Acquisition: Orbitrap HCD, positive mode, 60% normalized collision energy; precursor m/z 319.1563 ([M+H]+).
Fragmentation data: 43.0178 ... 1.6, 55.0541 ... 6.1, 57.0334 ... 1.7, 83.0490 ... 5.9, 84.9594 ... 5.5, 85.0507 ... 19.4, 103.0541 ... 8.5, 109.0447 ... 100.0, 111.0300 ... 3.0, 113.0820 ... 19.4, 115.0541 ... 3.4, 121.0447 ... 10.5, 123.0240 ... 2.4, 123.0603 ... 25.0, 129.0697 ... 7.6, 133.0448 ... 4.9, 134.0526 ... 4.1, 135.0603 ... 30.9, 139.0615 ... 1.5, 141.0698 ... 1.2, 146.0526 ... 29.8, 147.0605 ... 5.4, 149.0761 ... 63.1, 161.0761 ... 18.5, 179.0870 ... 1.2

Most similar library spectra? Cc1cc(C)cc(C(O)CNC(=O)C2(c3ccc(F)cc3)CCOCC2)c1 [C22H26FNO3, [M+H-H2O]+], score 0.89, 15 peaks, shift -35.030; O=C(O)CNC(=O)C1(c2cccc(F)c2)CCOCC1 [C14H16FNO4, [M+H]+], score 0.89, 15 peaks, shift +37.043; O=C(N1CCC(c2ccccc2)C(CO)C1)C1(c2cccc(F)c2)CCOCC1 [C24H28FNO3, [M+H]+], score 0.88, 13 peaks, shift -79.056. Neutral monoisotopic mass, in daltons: 318.1492. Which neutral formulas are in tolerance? C12H24F2O7 (0.0 ppm), C16H19FN4O2 (-0.6 ppm), C13H23ClF4N2 (+1.4 ppm); 20 CHNOPSFCl formulas within 5 ppm. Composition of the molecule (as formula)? C16H19FN4O2. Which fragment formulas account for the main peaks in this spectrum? 149.0761 C10H10F+; 135.0603 C9H8F+; 109.0447 C7H6F+. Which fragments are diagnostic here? 109.0447 = fluorobenzyl. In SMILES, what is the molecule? CCn1cnnc1NC(=O)C1(c2cccc(F)c2)CCOCC1.
